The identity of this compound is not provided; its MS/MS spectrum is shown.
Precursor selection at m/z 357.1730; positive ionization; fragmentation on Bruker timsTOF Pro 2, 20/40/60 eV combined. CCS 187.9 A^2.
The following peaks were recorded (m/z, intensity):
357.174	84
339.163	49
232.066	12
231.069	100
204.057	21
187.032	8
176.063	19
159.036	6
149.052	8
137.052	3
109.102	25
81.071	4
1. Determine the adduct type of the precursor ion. [M+H]+
2. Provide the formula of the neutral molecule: C19H21FN4O2
3. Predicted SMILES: CC1CCC(O)(Cn2cnc3c(cnn3-c3ccc(F)cc3)c2=O)CC1
